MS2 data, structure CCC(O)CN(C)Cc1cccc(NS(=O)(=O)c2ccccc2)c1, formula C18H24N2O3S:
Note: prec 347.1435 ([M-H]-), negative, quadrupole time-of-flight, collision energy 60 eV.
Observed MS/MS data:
intense (>30%): 93.0338; 104.0506 [C7H6N-]; 105.0586 [C7H7N-]; 141.0021 [C6H5O2S-]; 180.0820; 245.0505
moderate (5-30%): 77.0401 [C6H5-]; 102.0372; 106.0661 [C7H8N-]; 120.0459; 179.0724; 209.1088; 231.0349; 246.0620 [C13H12NO2S-]; 273.0727 [C14H13N2O2S-]
faint (<5%): 274.0844
